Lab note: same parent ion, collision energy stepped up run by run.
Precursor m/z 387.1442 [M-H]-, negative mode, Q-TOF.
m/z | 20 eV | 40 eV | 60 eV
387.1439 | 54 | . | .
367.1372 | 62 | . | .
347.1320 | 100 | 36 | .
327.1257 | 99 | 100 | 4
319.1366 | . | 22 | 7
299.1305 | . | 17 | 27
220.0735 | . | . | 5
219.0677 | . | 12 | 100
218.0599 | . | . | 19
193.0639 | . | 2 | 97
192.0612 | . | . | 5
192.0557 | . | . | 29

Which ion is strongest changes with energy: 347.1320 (C20H16FN4O-) at the low end, 219.0677 (C13H7N4-) at the high end.
Key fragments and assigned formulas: 367.1372 C20H17F2N4O-, 347.1320 C20H16FN4O-, 327.1257 C20H15N4O-, 319.1366 C19H16FN4-, 299.1305 C19H15N4-, 219.0677 C13H7N4-, 192.0557 C12H6N3-
Determine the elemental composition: C20H19F3N4O
Tentative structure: O=C(Nc1ccc(-c2cn3cccnc3n2)cc1)C1CCCCC1C(F)(F)F
What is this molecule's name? rac-(1R,2R)-N-(4-{imidazo[1,2-a]pyrimidin-2-yl}phenyl)-2-(trifluoromethyl)cyclohexane-1-carboxamide
